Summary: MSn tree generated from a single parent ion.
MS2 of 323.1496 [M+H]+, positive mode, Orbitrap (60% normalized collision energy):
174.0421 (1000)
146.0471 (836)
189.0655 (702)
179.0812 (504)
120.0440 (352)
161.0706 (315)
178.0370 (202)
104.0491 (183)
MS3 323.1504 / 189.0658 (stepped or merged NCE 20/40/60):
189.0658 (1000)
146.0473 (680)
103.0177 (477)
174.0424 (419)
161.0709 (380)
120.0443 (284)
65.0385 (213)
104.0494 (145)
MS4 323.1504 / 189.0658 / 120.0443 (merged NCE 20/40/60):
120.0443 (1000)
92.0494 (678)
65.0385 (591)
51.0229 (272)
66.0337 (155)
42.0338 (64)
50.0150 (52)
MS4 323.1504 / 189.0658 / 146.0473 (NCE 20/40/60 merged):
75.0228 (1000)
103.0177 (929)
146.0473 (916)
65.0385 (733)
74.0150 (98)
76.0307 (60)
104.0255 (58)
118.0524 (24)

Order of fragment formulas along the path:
C18H19N4O2+, minus C8H10N2 gives C10H9N2O2+, minus C2H3O gives C8H6N2O+
Formula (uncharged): C18H18N4O2. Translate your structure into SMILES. c1nccc2c1CCCN2C(=O)c1ccc2c(OC)n(C)nc2c1.
